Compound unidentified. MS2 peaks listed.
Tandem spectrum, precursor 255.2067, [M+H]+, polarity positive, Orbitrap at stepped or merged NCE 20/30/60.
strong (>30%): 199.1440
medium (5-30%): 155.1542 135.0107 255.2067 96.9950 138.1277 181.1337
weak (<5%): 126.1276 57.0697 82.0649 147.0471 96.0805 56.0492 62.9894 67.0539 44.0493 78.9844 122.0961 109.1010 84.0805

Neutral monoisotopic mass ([M+H]+): 255.2067 - 1.0073 = 254.1994 Da
Unique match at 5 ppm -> C14H26N2O2 (0.0 ppm, RDBE = 3)
Main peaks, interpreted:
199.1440 C10H19N2O2+, loss of butene (C4H8)
181.1337 C10H17N2O+, loss of C4H10O
155.1542 C9H19N2+, loss of C5H8O2 (Boc group as isobutene + CO2)
138.1277 C9H16N+, loss of C5H11NO2
126.1276 C8H16N+, loss of C6H11NO2
Portions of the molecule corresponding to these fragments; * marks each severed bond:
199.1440 *OC(=O)N1CC(CC2CCNCC2)C1
181.1337 *C(=O)N1CC(CC2CCNCC2)C1
155.1542 *N1CC(CC2CCNCC2)C1
138.1277 *CC(C*)CC1CCNCC1
Formula C14H26N2O2 - structure CC(C)(C)OC(=O)N1CC(CC2CCNCC2)C1.
